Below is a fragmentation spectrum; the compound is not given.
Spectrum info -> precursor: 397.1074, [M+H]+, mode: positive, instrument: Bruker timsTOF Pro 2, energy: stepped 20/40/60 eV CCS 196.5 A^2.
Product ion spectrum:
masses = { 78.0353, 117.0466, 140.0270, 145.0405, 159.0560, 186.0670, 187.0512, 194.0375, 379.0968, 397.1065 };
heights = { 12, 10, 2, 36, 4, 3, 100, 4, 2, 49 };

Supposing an [M+H]+ ion, M works out to 397.1074 - 1.0073 = 396.1001 Da.
Mass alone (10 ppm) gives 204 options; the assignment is C20H17ClN4O3, error +3.0 ppm, RDBE 14.
The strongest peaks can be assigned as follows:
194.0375 C10H9ClNO+, loss of C10H9N3O2
186.0670 C10H8N3O+, loss of C10H10ClNO2
159.0560 C9H7N2O+, loss of C11H11ClN2O2
145.0405 C8H5N2O+, loss of C12H13ClN2O2
78.0353 C5H4N+, loss of C15H14ClN3O3
Substructures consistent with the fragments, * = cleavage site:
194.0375 *C1CCN(c2ccc(Cl)cc2)C1=O
159.0560 *c1c(-c2ccccn2)noc1C
145.0405 *c1onc(-c2ccccn2)c1*
78.0353 *c1ccccn1
Structure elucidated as Cc1onc(-c2ccccn2)c1C(=O)NC1CCN(c2ccc(Cl)cc2)C1=O; its formula is C20H17ClN4O3.
